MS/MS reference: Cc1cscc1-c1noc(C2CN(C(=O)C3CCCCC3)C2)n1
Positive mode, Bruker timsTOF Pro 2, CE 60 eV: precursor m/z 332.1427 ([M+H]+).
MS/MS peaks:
w, below 5% | 150.0375 138.0256 94.9957 126.0388
m, 5-30% | 139.0330 112.0222
s, above 30% of base peak | 83.0861 122.0064
